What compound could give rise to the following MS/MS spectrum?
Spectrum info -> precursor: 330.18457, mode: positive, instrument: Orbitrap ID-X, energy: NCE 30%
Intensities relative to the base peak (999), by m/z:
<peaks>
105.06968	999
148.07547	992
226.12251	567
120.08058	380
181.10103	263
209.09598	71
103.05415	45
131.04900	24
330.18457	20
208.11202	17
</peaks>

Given [M+H]+, one obtains M = 330.18457 - 1.0073 = 329.1773 Da.
5 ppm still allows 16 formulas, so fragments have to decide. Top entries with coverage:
C15H27N3O3S -0.1 ppm, 72%
C13H21F2N7O -0.8 ppm, 100%
C23H23NO -2.0 ppm, 100%
C15H25ClFN5 -2.9 ppm, 61%
Tie-break: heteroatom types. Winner C23H23NO (-2.0 ppm, RDBE 13); runner-up C13H21F2N7O needs more element kinds.
Key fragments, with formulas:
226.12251 C15H16NO+, loss of C8H8
209.09598 C15H13O+, loss of C8H11N
181.10103 C14H13+, loss of C9H11NO
148.07547 C9H10NO+, loss of C14H14
120.08058 C8H10N+, loss of C15H14O
105.06968 C8H9+, loss of C15H15NO
103.05415 C8H7+, loss of C15H17NO
All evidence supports C23H23NO with the connectivity CC(NC(=O)C(C)(c1ccccc1)c1ccccc1)c1ccccc1.
